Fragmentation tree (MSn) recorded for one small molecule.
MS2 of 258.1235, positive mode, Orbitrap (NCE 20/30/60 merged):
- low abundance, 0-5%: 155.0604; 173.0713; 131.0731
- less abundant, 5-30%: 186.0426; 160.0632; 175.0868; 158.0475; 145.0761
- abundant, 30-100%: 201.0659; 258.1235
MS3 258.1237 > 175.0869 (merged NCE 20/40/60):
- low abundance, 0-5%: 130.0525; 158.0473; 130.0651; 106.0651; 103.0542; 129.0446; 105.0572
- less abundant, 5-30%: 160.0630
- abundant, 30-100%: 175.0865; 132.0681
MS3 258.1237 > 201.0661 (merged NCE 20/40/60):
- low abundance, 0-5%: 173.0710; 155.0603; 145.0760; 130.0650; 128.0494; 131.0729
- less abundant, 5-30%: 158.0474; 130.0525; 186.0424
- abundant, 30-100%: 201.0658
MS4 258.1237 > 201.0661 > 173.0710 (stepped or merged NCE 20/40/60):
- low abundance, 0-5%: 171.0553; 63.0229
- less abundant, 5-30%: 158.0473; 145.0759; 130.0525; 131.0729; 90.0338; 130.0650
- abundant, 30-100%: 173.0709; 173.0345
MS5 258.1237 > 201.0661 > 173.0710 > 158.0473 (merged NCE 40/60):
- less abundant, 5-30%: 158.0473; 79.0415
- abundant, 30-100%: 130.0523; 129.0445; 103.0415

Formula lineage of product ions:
C14H16N3O2+ -(C4H5NO)-> C10H11N2O+
C14H16N3O2+ -(C3H7N)-> C11H9N2O2+ -(CO)-> C10H9N2O+ -(CH3)-> C9H6N2O+
Question: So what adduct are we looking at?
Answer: [M+H]+
Question: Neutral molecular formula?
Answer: C14H15N3O2
Question: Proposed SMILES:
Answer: Cn1c(=O)ccc2ccc(NC(=O)NC3CC3)cc21
